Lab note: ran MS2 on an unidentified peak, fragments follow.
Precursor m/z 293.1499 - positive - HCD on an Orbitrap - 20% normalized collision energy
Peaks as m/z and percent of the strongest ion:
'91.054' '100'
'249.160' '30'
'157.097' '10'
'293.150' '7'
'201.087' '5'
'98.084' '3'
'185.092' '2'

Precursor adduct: [M+H]+
Formula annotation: C15H20N2O4
Suggested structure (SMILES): O=C(O)CN1CCCN(C(=O)OCc2ccccc2)CC1
